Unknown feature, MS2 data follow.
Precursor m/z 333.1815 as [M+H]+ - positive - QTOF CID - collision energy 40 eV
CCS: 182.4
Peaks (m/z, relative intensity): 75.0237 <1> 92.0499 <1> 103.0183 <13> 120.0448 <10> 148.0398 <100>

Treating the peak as [M+H]+ leaves a neutral of 333.1815 - 1.0073 = 332.1742 Da.
Formula: C18H24N2O4, +1.9 ppm, RDBE 8 (one of 35 candidates at 10 ppm).
Fragment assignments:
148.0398 C8H6NO2+, loss of C10H19NO2
120.0448 C7H6NO+, loss of C11H19NO3
103.0183 C7H3O+, loss of C11H22N2O3
Q: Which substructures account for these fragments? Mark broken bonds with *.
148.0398 *C(=O)c1ccc(C(N)=O)cc1
120.0448 *c1ccc(C(N)=O)cc1
All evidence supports C18H24N2O4 with the connectivity CCCC1(C(=O)OCC)CCCN1C(=O)c1ccc(C(N)=O)cc1.
